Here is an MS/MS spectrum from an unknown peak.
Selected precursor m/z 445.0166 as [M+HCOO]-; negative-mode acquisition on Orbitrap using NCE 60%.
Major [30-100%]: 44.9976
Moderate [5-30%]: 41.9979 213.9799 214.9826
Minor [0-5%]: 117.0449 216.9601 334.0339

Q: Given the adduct [M+HCOO]-, what is the neutral mass? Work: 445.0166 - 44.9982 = 400.0184 Da.
Elemental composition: C16H18BrClN2O3, -1.3 ppm, RDBE 8.
Formulas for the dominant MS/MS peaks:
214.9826 C7H8BrN2O-, loss of C10H11ClO4
44.9976 CHO2-, loss of C16H18BrClN2O3
The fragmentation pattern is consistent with CCOC(=O)c1nc(Br)n(C(C)C)c1C(O)c1ccc(Cl)cc1, formula C16H18BrClN2O3.
